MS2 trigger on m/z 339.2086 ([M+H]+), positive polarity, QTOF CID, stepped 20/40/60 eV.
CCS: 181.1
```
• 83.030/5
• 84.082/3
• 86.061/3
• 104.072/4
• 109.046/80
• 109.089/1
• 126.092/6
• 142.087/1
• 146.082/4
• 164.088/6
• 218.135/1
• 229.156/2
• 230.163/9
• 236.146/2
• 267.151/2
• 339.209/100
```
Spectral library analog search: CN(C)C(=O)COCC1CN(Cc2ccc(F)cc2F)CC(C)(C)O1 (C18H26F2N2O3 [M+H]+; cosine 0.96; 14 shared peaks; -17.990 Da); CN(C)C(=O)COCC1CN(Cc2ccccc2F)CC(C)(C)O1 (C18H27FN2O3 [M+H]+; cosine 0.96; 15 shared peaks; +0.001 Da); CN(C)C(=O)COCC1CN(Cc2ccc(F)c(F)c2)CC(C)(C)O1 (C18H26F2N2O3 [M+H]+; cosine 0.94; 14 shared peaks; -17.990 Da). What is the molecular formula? C18H27FN2O3. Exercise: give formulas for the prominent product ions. 230.163 C11H22N2O3+; 164.088 C10H11FN+; 146.082 C6H12NO3+; 126.092 C7H12NO+; 109.046 C7H6F+; 104.072 C4H10NO2+; 86.061 C4H8NO+; 84.082 C5H10N+. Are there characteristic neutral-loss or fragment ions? 109.046 = fluorobenzyl. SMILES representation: CN(C)C(=O)COCC1CN(Cc2ccc(F)cc2)CC(C)(C)O1. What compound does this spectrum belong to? 2-({4-[(4-fluorophenyl)methyl]-6,6-dimethylmorpholin-2-yl}methoxy)-N,N-dimethylacetamide.
